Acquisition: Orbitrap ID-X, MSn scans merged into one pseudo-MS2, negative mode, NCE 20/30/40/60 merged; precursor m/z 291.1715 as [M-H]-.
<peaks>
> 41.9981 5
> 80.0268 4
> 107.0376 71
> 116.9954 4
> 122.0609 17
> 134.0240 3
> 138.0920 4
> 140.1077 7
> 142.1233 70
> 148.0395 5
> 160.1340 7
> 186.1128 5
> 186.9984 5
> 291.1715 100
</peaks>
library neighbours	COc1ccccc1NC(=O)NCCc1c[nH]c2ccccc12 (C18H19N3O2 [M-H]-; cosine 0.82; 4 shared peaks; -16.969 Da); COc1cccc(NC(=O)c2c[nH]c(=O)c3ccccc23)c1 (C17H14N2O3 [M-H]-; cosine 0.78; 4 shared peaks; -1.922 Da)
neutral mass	292.1787
formula	C16H24N2O3
fragments	142.1233 C8H16NO-, 122.0609 C7H8NO-, 107.0376 C6H5NO-
groups	alcohol; methoxy; urea; benzene ring; piperidine
smiles	CCC1(CO)CCN(C(=O)Nc2cccc(OC)c2)CC1
